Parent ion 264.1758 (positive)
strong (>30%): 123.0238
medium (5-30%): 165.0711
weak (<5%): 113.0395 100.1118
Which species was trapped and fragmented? [M+H]+. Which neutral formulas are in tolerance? C16H22FNO (-0.1 ppm), C19H21N (+4.3 ppm), C13H23F2NO2 (-4.4 ppm). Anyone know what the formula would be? C16H22FNO. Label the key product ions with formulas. 165.0711 C10H10FO+; 123.0238 C7H4FO+. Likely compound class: Organooxygen compounds / Carbonyl compounds. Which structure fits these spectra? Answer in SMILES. C(CC(=O)c1ccc(F)cc1)CN1CCC(C)CC1. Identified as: Melperone. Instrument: Orbitrap ID-X. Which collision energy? 60% (normalized).
